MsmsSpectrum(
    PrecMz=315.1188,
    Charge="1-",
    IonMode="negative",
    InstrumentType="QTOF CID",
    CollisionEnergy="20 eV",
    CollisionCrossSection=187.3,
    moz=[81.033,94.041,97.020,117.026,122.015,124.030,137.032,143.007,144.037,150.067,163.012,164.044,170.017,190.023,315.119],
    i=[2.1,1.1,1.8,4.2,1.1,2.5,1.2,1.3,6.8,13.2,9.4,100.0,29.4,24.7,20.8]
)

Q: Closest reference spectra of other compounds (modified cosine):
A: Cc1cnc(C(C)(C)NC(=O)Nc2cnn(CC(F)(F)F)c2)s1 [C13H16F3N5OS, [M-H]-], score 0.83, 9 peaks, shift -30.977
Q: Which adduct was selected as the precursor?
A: [M-H]-
Q: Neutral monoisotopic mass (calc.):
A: 316.1259
Q: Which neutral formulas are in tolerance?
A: C12H15F3N6O (+0.4 ppm), C11H26Cl2N4S (+1.8 ppm), C14H24N2O2S2 (-5.8 ppm), C15H22FO4P (+6.7 ppm); 52 CHNOPSFCl formulas within 10 ppm
Q: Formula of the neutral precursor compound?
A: C12H15F3N6O
Q: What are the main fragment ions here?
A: 190.023 C6H3F3N3O-, 170.017 C6H2F2N3O-, 164.044 C5H5F3N3-, 150.067 C7H8N3O-, 144.037 C5H4F2N3-
Q: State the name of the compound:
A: 1-[1-(2,2,2-trifluoroethyl)-1H-pyrazol-4-yl]-3-(1,3,5-trimethyl-1H-pyrazol-4-yl)urea
Q: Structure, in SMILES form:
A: Cc1nn(C)c(C)c1NC(=O)Nc1cnn(CC(F)(F)F)c1
